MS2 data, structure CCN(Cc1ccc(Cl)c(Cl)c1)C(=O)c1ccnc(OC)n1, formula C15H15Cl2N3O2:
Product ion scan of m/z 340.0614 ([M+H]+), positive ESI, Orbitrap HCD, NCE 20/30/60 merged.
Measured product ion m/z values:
strong (>30%): 158.976 [C7H5Cl2+]
medium (5-30%): 111.055 [C5H7N2O+] 122.999 [C7H4Cl+] 340.061 [C15H16Cl2N3O2+]
weak (<5%): 124.007 [C7H5Cl+] 202.019 [C9H10Cl2N+]
